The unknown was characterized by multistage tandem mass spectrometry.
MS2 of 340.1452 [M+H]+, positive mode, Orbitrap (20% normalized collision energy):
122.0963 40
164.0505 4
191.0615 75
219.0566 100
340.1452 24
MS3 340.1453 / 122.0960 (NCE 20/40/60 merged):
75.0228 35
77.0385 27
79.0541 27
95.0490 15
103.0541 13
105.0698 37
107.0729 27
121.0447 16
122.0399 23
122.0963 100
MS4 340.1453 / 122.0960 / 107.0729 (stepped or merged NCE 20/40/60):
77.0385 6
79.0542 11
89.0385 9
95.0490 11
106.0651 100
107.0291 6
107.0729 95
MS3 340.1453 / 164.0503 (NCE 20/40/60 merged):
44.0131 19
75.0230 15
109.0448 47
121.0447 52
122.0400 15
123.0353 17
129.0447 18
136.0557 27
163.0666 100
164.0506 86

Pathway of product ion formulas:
C19H19FN3O2+, minus C11H7FN2O2 gives C8H12N+, minus CH3 gives C7H9N+
1. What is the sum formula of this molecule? C19H18FN3O2
2. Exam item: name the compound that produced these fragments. N-(2,5-DIMETHYLPHENYL)-2-[3-(4-FLUOROPHENYL)-5-OXO-2,5-DIHYDRO-1H-PYRAZOL-1-YL]ACETAMIDE
3. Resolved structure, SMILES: Cc1ccc(C)c(NC(=O)Cn2[nH]c(-c3ccc(F)cc3)cc2=O)c1
